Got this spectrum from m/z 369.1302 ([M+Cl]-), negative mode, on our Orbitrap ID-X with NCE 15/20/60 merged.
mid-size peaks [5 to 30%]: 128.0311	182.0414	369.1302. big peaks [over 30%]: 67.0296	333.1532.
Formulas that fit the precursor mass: C17H20F2N4O (+0.8 ppm), C19H26O3S (+1.6 ppm), C12H18N10O2 (-1.9 ppm), C14H27ClN4OS (+4.2 ppm), C16H24F2O5 (+4.8 ppm); 19 CHNOPSFCl formulas within 5 ppm
Formula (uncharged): C17H20F2N4O
Identify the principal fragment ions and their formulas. 333.1532 C17H19F2N4O-; 128.0311 C6H4F2N-; 67.0296 C3H3N2-
Compound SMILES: CC(C(=O)Nc1ccc(F)c(F)c1)N1CCCC(n2cccn2)C1
